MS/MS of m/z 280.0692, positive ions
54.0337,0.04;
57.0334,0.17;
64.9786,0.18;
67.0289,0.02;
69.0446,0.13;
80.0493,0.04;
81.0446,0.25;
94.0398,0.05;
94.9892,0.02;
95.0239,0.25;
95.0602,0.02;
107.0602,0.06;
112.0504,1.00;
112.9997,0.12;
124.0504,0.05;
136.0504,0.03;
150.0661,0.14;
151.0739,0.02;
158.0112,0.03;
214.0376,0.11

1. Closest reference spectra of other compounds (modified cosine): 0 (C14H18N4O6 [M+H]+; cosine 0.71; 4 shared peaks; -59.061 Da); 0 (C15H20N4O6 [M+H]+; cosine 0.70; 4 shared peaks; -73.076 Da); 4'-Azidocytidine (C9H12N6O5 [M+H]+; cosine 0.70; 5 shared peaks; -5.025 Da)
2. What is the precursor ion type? [M+H]+
3. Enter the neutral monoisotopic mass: 279.0620
4. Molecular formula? C8H14N3O6P
5. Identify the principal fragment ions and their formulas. 112.0504 C4H6N3O+; 95.0239 C4H3N2O+; 81.0446 C4H5N2+
6. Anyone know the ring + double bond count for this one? 4
7. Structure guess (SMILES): O=P(O)(O)COC(CO)Cn1ccc(N)nc1=O
8. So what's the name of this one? Cidofovir
9. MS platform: Orbitrap ID-X
10. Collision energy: NCE 60%
